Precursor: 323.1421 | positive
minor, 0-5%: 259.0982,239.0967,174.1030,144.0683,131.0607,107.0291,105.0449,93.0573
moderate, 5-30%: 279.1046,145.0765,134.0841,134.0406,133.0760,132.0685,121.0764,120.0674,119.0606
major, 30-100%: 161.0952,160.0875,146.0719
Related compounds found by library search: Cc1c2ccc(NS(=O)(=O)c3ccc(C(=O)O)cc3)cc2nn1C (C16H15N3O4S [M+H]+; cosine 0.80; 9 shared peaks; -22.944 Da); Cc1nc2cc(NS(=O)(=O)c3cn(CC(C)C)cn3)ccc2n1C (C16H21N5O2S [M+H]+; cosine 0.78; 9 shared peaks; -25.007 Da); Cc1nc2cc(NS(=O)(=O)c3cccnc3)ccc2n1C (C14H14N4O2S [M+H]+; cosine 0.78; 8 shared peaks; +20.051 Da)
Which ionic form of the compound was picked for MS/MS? [M+H]+
Write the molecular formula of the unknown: C17H15FN6
Peak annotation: 279.1046 C16H12FN4+, 134.0406 C8H5FN+, 133.0760 C8H9N2+
Detected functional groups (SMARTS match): aniline nitrogen; nitrile; benzene ring; aryl fluoride
Q: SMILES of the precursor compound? Cc1ccc(NCc2cc(C#N)ccc2F)cc1-n1nnnc1C
Instrument: Bruker timsTOF Pro 2
CE: 40 eV
Collision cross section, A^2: 172.8
